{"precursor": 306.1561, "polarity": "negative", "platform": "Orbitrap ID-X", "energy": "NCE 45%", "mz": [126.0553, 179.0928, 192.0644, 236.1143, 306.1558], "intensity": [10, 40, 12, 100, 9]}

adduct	[M-H]-
formula	C14H21N5O3
precursor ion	C14H20N5O3-
groups	amide, morpholine, pyrimidine
smiles	N1(c2ncc(NC(=O)CNC(=O)CCC)cn2)CCOCC1
